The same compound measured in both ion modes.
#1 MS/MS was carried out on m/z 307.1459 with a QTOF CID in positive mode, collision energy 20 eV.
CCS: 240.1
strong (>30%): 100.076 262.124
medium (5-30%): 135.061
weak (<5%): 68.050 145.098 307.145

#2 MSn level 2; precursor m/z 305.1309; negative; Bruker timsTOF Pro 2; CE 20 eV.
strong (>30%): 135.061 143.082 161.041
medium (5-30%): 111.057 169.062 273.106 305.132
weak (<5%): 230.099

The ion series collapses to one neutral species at 306.1386 from 307.1459 as [M+H]+; 306.1382 from 305.1309 as [M-H]-.
Formula	C16H19FN2O3
Fragments	from the [M+H]+ precursor, 262.124 C15H17FNO2+; 135.061 C9H8F+; 100.076 C5H10NO+; 68.050 C4H6N+
Name	(2S,4S)-1-[4-(4-fluorophenyl)but-3-enoyl]-4-methoxypyrrolidine-2-carboxamide
Smiles	COC1CC(C(N)=O)N(C(=O)CC=Cc2ccc(F)cc2)C1
